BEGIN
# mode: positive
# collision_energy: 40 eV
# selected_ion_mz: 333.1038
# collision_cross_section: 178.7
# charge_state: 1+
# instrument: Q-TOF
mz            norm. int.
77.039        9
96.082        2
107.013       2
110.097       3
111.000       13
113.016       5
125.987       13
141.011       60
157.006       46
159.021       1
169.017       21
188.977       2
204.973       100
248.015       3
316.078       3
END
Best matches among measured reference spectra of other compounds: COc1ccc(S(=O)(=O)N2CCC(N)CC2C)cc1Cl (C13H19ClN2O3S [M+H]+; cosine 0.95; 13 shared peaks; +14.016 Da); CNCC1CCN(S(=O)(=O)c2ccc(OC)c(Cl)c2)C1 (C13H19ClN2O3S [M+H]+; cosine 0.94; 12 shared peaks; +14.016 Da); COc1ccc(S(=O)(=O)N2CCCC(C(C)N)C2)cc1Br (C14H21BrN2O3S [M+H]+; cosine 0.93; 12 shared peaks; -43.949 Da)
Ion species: [M+H]+
Neutral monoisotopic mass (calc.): 332.0961
Which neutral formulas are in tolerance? C14H21ClN2O3S (+1.2 ppm), C14H15F3N2O4 (-5.6 ppm), C16H19ClF2O3 (-7.7 ppm); 81 CHNOPSFCl formulas within 10 ppm
What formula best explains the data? C14H21ClN2O3S
Any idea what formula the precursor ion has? C14H22ClN2O3S+
Can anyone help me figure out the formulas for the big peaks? 204.973 C7H6ClO3S+; 141.011 C7H6ClO+; 111.000 C6H4Cl+
Rings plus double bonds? 5
What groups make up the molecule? methoxy, primary amine, sulfonamide, benzene ring, piperidine, aryl chloride
Structure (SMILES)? COc1ccc(S(=O)(=O)N2CCCC(C(C)N)C2)cc1Cl
